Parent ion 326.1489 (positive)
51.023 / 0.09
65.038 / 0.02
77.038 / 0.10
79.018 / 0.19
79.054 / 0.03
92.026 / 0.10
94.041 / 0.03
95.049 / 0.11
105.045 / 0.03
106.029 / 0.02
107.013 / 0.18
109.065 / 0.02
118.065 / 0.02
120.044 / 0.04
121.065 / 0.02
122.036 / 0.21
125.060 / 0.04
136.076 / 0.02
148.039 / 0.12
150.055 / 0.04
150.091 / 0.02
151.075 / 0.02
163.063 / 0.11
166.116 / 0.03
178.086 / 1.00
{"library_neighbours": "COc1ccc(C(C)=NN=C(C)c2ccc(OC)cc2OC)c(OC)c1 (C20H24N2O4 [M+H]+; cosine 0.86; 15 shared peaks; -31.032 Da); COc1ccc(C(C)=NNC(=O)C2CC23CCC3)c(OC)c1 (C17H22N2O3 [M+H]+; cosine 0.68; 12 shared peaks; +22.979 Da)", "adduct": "[M+H]+", "formula": "C18H19N3O3", "precursor_ion": "C18H20N3O3+", "fragments": "178.086 C10H12NO2+, 163.063 C9H9NO2+, 122.036 C7H6O2+, 95.049 C6H7O+, 92.026 C6H4O+", "smiles": "O=c1c(C#N)c(C)cc(C)n1N=C(C)c1ccc(OC)cc1OC", "instrument": "Orbitrap ID-X, MSn scans merged into one pseudo-MS2", "collision_energy": "stepped or merged NCE 15/20/40/60"}
